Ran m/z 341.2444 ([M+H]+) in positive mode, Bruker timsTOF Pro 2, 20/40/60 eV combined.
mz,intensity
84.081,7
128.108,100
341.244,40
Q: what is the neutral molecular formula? C18H32N2O4
Main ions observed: 128.108 C7H14NO+; 84.081 C5H10N+
Proposed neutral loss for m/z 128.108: C11H19NO3
Any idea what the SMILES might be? CCOC1CC(NC(=O)C(C)(C)N2CCOCC2)C12CCOCC2
